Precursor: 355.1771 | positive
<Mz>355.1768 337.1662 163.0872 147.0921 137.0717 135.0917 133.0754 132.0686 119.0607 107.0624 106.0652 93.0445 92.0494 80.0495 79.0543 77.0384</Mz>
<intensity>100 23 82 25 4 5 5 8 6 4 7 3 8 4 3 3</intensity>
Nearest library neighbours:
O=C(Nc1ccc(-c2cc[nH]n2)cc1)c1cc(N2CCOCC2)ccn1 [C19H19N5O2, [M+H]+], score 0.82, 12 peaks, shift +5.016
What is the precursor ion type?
[M+H]+
Chemical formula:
C19H22N4O3
For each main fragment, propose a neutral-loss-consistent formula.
337.1662 C19H21N4O2+; 163.0872 C9H11N2O+; 147.0921 C9H11N2+; 132.0686 C8H8N2+; 106.0652 C7H8N+
NEUTRAL_LOSSES:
H2O (water) to 337.1662
Which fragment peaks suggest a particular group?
77.0384 = phenyl
Which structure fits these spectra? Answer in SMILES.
CC(=O)Nc1ccc(NC(=O)c2cc(N3CCOCC3)ccn2)cc1C
Which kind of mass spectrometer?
Bruker timsTOF Pro 2
Collision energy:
stepped 20/40/60 eV
CCS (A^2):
180.3
